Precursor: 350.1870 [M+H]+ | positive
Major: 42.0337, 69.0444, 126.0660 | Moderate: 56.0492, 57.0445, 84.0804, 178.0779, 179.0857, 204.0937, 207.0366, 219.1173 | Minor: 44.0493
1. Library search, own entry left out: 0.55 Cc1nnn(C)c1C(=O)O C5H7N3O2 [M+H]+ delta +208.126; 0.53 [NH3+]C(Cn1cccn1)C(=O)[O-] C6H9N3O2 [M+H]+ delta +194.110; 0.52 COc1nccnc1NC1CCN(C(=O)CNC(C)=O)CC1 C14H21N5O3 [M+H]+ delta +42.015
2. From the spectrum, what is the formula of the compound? C21H23N3O2
3. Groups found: alcohol; tertiary amine; benzene ring; piperidine
4. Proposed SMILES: c1cccc(-c2ccc(C3(O)CCN(Cc4nc(C)no4)CC3)cc2)c1
5. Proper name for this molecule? 4-{[1,1'-biphenyl]-4-yl}-1-[(3-methyl-1,2,4-oxadiazol-5-yl)methyl]piperidin-4-ol
6. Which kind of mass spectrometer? Orbitrap ID-X
7. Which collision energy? NCE 60%
